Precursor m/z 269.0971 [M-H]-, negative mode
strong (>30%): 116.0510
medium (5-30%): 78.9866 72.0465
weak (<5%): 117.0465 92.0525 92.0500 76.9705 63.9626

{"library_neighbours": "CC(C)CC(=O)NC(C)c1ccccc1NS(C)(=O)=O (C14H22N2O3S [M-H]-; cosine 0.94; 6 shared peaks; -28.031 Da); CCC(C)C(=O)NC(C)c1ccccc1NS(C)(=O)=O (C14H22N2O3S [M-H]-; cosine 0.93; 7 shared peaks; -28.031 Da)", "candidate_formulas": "C12H18N2O3S (+2.1 ppm), C9H17ClF2N4O (-5.6 ppm), C8H18N2O8 (-7.2 ppm), C12H18F4S (-8.0 ppm), C14H16F2O3 (-8.8 ppm); 27 CHNOPSFCl formulas within 10 ppm", "formula": "C12H18N2O3S", "fragments": "116.0510 C8H6N-, 78.9866 CH3O2S-, 72.0465 C3H6NO-", "rdbe": "5", "smiles": "N(C(=O)CC)C(C)c1ccccc1NS(C)(=O)=O", "instrument": "Bruker timsTOF Pro 2", "collision_energy": "60 eV", "ccs": "161.4"}
